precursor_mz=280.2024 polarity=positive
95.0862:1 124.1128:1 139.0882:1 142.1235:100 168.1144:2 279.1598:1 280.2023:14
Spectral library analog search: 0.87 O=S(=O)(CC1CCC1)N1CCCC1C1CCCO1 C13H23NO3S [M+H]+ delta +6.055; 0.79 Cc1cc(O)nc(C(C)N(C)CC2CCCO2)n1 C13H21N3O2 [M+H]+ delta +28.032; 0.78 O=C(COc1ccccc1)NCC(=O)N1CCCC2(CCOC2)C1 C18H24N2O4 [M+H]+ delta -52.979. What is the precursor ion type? [M+H]+. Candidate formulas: C15H25N3O2 (+1.6 ppm), C10H26ClN7 (+4.7 ppm), C8H22FN9O (+7.1 ppm); 7 CHNOPSFCl formulas within 10 ppm. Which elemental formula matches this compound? C15H25N3O2. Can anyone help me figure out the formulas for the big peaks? 142.1235 C8H16NO+. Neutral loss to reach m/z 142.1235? C7H10N2O. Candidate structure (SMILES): OCC1CCCCC1NCc1nc(C2CCCC2)no1. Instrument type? Bruker timsTOF Pro 2. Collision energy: 20 eV. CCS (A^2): 174.7.
